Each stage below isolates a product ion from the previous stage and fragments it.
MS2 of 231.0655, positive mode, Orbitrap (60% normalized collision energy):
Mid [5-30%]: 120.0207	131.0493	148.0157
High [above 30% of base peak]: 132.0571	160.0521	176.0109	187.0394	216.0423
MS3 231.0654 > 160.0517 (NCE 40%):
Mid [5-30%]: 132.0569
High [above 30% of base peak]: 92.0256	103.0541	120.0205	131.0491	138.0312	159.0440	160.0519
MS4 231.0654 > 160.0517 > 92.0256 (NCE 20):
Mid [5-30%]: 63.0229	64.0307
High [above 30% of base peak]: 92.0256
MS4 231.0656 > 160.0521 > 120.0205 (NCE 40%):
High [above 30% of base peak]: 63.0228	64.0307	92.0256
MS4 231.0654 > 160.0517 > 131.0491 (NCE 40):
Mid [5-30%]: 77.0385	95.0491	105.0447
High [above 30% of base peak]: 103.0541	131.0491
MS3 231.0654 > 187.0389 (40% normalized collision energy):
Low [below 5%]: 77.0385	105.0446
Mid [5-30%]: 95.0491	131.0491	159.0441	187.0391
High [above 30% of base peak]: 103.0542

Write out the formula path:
C13H11O4+ -(C2H4O)-> C11H7O3+
Adduct: [M+H]+
Formula: C13H10O4
Smiles: COc1c2ccoc2cc2oc(C)cc(=O)c12
Name: Visnagin
Main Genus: Ammi
